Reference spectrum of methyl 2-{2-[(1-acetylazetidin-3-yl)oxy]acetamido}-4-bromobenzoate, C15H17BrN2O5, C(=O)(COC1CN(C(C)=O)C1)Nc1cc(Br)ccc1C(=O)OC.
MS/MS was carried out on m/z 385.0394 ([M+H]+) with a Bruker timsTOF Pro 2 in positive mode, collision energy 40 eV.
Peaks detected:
86.061:44 116.071:66 132.045:93 147.068:71 157.052:55 158.061:43 159.033:189 191.057:38 197.955:72 207.940:56 207.975:102 209.955:999 223.972:128 225.951:41 235.971:331 239.965:70 281.976:72 293.978:51 311.003:59
Collision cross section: 188.2
